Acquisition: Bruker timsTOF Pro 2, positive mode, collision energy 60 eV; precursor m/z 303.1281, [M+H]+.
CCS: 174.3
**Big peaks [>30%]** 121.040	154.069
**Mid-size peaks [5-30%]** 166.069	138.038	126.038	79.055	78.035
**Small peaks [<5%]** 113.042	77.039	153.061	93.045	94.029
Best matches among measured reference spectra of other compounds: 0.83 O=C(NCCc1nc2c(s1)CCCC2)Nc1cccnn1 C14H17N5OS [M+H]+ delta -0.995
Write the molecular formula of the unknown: C15H18N4OS
Precursor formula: C15H19N4OS+
RDBE: 9
Which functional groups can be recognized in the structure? urea, pyridine, thiazole
Enter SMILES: O=C(NCCc1nc2c(s1)CCCC2)Nc1cccnc1
